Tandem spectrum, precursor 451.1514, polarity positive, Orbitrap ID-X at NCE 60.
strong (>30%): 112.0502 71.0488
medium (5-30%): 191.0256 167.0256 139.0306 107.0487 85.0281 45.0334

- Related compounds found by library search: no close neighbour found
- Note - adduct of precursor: [M+H]+
- Candidate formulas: C23H27ClO7 (-0.9 ppm), C19H23ClF4N4O2 (-1.0 ppm), C18H24ClN8O2P (-1.6 ppm), C13H21F2N10O4P (-2.6 ppm); 134 CHNOPSFCl formulas within 5 ppm
- Formula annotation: C23H27ClO7
- Key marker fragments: 107.0487 = hydroxybenzyl
- Moieties: alcohol; benzene ring; aryl chloride
- Best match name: Empagliflozin
- Which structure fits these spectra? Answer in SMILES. OCC1OC(c2ccc(Cl)c(Cc3ccc(OC4CCOC4)cc3)c2)C(O)C(O)C1O
